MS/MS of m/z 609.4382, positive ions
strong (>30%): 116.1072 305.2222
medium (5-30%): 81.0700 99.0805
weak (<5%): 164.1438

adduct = [2M+H]+
neutral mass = 304.2151
formula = C18H28N2O2
fragments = 305.2222 C18H29N2O2+, 116.1072 C6H14NO+, 99.0805 C6H11O+
rdbe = 6
groups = urea, benzene ring
smiles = Cc1ccccc1C(C)(C)CNC(=O)NC1CCCOCC1
instrument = Bruker timsTOF Pro 2
collision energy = 40 eV
ccs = 253.3
